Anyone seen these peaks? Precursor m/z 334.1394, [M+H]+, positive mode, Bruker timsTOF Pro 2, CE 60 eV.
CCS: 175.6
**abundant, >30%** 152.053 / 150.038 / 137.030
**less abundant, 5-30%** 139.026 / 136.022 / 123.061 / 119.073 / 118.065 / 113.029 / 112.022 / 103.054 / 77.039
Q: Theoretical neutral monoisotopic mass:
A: 333.1311
Q: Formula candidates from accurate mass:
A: C9H22ClF2N7S (+2.2 ppm), C17H20FN3OS (+3.0 ppm), C16H22ClF2NO2 (+4.2 ppm), C15H24ClNO5 (-6.5 ppm); 54 CHNOPSFCl formulas within 10 ppm
Q: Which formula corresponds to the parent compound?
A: C17H20FN3OS
Q: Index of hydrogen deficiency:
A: 9
Q: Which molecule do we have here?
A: 3-[cyclopropyl(4-methyl-1,3-thiazol-2-yl)methyl]-1-[1-(4-fluorophenyl)ethyl]urea
Q: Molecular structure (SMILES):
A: c1sc(C(NC(=O)NC(C)c2ccc(F)cc2)C2CC2)nc1C
